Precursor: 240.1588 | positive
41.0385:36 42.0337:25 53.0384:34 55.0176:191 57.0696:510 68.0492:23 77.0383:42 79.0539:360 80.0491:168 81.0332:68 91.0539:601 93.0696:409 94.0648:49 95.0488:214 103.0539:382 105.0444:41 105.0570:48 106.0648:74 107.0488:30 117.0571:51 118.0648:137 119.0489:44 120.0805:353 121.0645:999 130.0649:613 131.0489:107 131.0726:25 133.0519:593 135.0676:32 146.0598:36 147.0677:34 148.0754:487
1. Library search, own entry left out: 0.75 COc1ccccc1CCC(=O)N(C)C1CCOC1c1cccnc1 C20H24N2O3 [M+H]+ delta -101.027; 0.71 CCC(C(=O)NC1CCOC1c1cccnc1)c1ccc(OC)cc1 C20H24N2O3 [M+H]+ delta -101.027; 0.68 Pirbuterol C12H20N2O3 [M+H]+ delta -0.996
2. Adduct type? [M+H]+
3. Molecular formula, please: C13H21NO3
4. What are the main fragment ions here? 130.0649 C9H8N+, 121.0645 C8H9O+, 91.0539 C7H7+
5. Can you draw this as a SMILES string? c1(C(O)CNC(C)(C)C)ccc(O)c(CO)c1
6. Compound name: Salbutamol
7. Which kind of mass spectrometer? Orbitrap ID-X
8. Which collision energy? 60% (normalized)
